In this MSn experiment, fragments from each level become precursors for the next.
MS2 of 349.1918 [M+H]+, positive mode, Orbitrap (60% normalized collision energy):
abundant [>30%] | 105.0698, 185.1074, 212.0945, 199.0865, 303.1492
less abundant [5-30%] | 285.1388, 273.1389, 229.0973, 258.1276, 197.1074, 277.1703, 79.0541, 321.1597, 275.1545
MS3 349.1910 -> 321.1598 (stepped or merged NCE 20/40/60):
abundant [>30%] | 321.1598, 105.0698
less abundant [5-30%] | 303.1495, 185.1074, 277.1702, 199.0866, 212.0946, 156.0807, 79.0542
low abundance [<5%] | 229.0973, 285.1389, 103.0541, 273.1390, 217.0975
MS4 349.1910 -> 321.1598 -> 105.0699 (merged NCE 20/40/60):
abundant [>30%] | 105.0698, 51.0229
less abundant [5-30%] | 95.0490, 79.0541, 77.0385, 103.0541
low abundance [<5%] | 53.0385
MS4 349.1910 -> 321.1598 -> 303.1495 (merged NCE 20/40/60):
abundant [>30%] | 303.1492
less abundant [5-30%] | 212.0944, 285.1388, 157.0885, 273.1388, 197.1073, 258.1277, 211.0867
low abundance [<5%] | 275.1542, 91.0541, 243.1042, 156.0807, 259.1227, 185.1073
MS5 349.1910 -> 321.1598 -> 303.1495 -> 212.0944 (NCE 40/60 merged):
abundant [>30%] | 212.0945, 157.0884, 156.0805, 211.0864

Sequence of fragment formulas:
C22H25N2O2+ -(C2H4)-> C20H21N2O2+ -(C12H12N2O2)-> C8H9+
C22H25N2O2+ -(C2H4)-> C20H21N2O2+ -(H2O)-> C20H19N2O+ -(C7H7)-> C13H12N2O+
Formula: C22H24N2O2
Name: ethyl 6,8-dimethyl-4-[(2-phenylethyl)amino]quinoline-3-carboxylate
Smiles: CCOC(=O)c1cnc2c(C)cc(C)cc2c1NCCc1ccccc1
